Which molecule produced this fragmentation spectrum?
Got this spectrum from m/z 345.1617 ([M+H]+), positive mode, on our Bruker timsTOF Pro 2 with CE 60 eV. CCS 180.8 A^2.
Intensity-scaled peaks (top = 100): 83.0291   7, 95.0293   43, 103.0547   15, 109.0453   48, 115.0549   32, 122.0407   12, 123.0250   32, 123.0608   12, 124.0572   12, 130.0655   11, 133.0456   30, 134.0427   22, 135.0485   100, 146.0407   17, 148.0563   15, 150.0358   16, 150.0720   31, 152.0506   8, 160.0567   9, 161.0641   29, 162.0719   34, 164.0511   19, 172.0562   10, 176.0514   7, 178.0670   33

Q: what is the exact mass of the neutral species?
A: 344.1536
Q: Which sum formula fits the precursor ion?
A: C19H22FN2O3+
Q: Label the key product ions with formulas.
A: 178.0670 C10H9FNO+, 162.0719 C10H9FN+, 135.0485 C8H6FN+, 109.0453 C7H6F+, 95.0293 C6H4F+
Q: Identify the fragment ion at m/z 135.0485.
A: C8H6FN+
Q: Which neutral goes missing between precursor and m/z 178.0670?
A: C9H13NO2
Q: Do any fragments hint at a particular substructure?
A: 109.0453 = fluorobenzyl
Q: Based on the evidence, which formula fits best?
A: C19H21FN2O3
Q: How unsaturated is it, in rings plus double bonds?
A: 10
Q: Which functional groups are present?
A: amide, aniline nitrogen, benzene ring, morpholine, aryl fluoride
Q: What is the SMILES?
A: O=C(NCCOc1ccccc1)c1cc(F)ccc1N1CCOCC1
